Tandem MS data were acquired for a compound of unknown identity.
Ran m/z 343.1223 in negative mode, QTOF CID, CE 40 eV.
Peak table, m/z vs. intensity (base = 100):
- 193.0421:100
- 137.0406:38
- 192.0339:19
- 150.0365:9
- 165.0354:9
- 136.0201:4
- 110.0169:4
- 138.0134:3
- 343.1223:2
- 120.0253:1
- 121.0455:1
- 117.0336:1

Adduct [M-H]- -> M = 343.1223 + 1.0073 = 344.1296 Da
Within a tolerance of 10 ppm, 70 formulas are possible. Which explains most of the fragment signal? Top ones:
C14H18F2N4O4 -0.1 ppm, 100%
C10H17FN10OS +1.2 ppm, 100%
C15H22FN2O4P -1.6 ppm, 100%
C17H17FN4O3 +3.2 ppm, 100%
C17H20N4O2S -3.3 ppm, 100%
C17H17FN4O3 and C14H18F2N4O4 explain the fragments about equally well. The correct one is C17H17FN4O3 (+3.2 ppm, RDBE 11).
Main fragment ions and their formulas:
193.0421 C9H6FN2O2-, loss of C8H10N2O
192.0339 C9H5FN2O2-, loss of C8H11N2O
150.0365 C8H5FNO-, loss of C9H11N3O2
136.0201 C7H3FNO-, loss of C10H13N3O2
Likely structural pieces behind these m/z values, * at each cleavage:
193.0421 *NC(=O)Cc1noc2ccc(F)cc12
192.0339 *NC(=O)Cc1noc2ccc(F)cc12
150.0365 *Cc1noc2ccc(F)cc12
136.0201 *c1noc2ccc(F)cc12
The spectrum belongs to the C17H17FN4O3 compound Cn1nccc1C1OCCC1NC(=O)Cc1noc2ccc(F)cc12.
